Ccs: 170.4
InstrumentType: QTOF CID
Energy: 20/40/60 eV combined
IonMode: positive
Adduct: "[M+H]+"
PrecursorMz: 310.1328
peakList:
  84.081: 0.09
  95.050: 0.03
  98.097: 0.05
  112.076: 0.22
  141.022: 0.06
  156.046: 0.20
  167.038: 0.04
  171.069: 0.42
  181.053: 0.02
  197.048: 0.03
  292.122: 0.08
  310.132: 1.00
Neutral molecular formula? C15H20ClN3O2
Tentative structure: CN(C)c1c(Cl)cccc1NC(=O)C1CCCCC(=O)N1
